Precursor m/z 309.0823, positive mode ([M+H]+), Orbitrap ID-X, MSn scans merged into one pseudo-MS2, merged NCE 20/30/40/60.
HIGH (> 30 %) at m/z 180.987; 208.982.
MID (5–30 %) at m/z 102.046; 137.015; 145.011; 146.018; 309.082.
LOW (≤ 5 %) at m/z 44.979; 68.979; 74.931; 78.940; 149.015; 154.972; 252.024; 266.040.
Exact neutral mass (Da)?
308.0750
Elemental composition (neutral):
C15H17ClN2OS
Give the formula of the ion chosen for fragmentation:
C15H18ClN2OS+
What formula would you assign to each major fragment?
208.982 C10H6ClOS+, 180.987 C9H6ClS+, 146.018 C9H6S+, 145.011 C9H5S+
Assigned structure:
Cc1ccc2c(Cl)c(C(=O)N3CCN(C)CC3)sc2c1
